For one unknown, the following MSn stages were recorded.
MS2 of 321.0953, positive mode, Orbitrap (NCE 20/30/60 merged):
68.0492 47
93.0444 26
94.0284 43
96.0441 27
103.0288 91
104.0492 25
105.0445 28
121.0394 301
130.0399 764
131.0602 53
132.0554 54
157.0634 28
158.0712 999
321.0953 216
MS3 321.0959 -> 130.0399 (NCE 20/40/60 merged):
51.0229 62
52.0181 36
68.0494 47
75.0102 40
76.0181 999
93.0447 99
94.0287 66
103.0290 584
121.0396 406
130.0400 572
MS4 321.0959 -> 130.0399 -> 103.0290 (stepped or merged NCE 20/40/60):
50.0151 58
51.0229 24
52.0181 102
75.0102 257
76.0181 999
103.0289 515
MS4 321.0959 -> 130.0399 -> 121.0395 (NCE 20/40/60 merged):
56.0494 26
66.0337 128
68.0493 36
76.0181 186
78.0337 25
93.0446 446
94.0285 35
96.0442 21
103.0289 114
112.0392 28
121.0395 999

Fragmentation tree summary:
C15H12F3N4O+ -(C8H8F3NO)-> C7H4N3+ -(CHN)-> C6H3N2+
Question: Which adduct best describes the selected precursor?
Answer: [M+H]+
Question: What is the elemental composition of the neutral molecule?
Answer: C15H11F3N4O
Question: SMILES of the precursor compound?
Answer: N#Cc1ncccc1N1CC(Oc2ccnc(C(F)(F)F)c2)C1
